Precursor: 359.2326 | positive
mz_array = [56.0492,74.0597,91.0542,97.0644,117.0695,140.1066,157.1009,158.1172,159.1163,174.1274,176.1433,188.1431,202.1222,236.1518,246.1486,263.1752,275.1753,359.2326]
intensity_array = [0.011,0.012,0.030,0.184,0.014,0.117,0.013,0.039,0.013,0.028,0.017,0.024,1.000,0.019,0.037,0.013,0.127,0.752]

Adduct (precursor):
[M+H]+
Formulas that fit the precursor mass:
C11H28F2N8O3 (+0.2 ppm), C21H30N2O3 (-0.9 ppm), C12H32FN6O3P (-1.2 ppm), C14H30N8OS (-2.8 ppm), C18H31FN2O4 (-4.1 ppm); 15 CHNOPSFCl formulas within 5 ppm
Which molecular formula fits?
C21H30N2O3
Major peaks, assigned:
275.1753 C16H23N2O2+, 202.1222 C13H16NO+, 158.1172 C8H16NO2+, 140.1066 C8H14NO+, 97.0644 C6H9O+
Annotation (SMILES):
O=C(N1CCC(Cc2ccccc2)CC1)N1CCOC2(CCCOC2)C1
Instrument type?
Orbitrap ID-X
CE:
20% (normalized)
